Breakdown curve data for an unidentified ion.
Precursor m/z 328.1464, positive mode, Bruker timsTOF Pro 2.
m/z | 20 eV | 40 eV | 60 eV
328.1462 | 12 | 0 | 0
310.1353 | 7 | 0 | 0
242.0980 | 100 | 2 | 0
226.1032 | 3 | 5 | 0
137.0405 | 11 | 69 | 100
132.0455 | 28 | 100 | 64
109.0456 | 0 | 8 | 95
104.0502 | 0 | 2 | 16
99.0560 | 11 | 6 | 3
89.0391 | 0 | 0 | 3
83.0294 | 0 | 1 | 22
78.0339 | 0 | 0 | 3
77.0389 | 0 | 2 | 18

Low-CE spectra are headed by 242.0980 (C15H13FNO+); high-CE spectra are headed by 137.0405 (C8H6FO+).
{"adduct": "[M+H]+", "formula": "C18H18FN3O2", "name": "2-fluoro-5-methyl-N-{2-[(2-oxoimidazolidin-1-yl)methyl]phenyl}benzamide", "smiles": "Cc1ccc(F)c(C(=O)Nc2ccccc2CN2CCNC2=O)c1"}
